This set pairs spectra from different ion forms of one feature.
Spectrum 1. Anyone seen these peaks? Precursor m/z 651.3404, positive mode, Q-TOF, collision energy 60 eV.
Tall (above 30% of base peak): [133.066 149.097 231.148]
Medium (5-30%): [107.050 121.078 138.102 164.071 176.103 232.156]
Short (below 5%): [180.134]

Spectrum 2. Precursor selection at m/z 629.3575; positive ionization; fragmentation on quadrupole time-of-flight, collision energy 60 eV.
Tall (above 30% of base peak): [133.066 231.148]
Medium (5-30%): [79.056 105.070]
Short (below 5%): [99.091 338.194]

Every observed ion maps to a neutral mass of 314.1756 from 651.3404 as [2M+Na]+, 314.1751 from 629.3575 as [2M+H]+.
- Suggest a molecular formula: C17H22N4O2
- For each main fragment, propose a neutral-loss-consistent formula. from the [2M+H]+ precursor, 231.148 C14H19N2O+, 133.066 C9H9O+, 105.070 C8H9+
- Proposed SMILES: c1(C)noc(CN2CCN(C(=O)c3cc(C)cc(C)c3)CC2)n1
- What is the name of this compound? 1-(3,5-dimethylbenzoyl)-4-[(3-methyl-1,2,4-oxadiazol-5-yl)methyl]piperazine
